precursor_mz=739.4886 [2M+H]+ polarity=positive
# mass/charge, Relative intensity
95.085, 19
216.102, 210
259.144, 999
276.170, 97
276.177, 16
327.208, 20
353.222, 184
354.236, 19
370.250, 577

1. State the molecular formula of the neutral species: C22H31N3O2
2. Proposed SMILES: c1cc(CN2CCCCC2=O)ccc1C(=O)N1CCNC2(CCCCC2)C1
3. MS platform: Bruker timsTOF Pro 2
4. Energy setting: 60 eV
5. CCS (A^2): 287.6
